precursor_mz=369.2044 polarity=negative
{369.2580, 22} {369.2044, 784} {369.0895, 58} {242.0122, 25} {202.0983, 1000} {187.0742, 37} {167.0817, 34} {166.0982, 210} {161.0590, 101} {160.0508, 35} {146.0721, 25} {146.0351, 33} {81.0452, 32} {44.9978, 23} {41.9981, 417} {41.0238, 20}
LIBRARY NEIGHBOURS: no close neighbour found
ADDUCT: [M-H]-
CANDIDATE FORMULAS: C19H26N6O2 (-0.1 ppm), C16H30ClF3N4 (+1.5 ppm), C16H35FN2O2S2 (-2.0 ppm); 24 CHNOPSFCl formulas within 5 ppm
FORMULA: C19H26N6O2
PRECURSOR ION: C19H25N6O2-
FRAGMENTS: 202.0983 C11H12N3O-, 166.0982 C8H12N3O-, 160.0508 C8H6N3O-, 81.0452 C4H5N2-, 41.9981 CNO-
GROUPS: amide, lactam, pyrazole
SMILES: O=C(Cc1c(C)nn(C)c1C)NC1CC(=O)N(C2CC2)C1c1ccnn1C
INSTRUMENT: Orbitrap ID-X
COLLISION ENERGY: merged NCE 20/30/60
